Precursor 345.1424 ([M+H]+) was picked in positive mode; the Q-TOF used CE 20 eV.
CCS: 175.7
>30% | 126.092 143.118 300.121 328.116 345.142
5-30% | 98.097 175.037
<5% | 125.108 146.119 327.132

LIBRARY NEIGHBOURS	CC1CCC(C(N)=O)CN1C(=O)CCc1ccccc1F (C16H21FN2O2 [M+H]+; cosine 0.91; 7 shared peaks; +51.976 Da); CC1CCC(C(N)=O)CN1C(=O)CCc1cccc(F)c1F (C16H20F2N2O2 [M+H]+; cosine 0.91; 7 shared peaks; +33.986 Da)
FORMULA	C16H19F3N2O3
FRAGMENTS	328.116 C16H17F3NO3+; 300.121 C15H17F3NO2+; 143.118 C7H15N2O+; 126.092 C7H12NO+; 98.097 C6H12N+
SMILES	CC1CCC(C(N)=O)CN1C(=O)Cc1ccc(OC(F)(F)F)cc1
